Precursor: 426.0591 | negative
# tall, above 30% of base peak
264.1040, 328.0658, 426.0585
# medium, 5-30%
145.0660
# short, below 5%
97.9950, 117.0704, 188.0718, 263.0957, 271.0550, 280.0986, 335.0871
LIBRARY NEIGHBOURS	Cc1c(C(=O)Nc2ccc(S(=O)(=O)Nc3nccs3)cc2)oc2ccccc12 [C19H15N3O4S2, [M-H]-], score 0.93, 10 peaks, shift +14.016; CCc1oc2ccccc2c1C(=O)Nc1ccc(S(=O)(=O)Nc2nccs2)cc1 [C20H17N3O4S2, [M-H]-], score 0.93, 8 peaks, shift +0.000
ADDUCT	[M-H]-
NEUTRAL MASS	427.0660
FORMULA	C20H17N3O4S2
FRAGMENTS	328.0658 C17H14NO4S-, 264.1040 C17H14NO2-, 145.0660 C10H9O-
SMILES	c1(NS(=O)(=O)c2ccc(NC(=O)c3oc4ccc(C)cc4c3C)cc2)nccs1
INSTRUMENT	Bruker timsTOF Pro 2
COLLISION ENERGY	stepped 20/40/60 eV
CCS	212.2
